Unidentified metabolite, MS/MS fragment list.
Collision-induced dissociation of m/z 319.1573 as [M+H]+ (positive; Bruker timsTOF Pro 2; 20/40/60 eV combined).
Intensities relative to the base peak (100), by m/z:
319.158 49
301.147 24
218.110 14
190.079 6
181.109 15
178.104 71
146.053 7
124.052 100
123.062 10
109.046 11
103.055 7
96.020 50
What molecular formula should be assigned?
C16H19FN4O2
Proposed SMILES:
CCn1ncc(C(=O)N2CC(C)OC(c3ccc(F)cc3)C2)n1
